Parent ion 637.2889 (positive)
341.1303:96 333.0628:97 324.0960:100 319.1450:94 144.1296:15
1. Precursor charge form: [2M+H]+
2. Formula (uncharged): C17H22N2O2S
3. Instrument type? Bruker timsTOF Pro 2
4. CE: 20 eV
5. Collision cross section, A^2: 233.7
